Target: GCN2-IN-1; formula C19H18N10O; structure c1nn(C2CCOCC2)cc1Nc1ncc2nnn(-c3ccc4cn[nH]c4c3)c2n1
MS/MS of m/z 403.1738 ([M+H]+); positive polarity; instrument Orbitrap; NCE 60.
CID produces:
{"ions": [[55.0538,68,"C4H7+"],[67.0537,59,"C5H7+"],[89.0380,97],[90.0333,51,"C6H4N+"],[94.0394,64,"C4H4N3+"],[117.0442,50,"C7H5N2+"],[118.0520,41,"C7H6N2+"],[121.0503,86],[135.0548,35,"C7H7N2O+"],[144.0552,84],[237.0886,100],[291.1110,47]]}
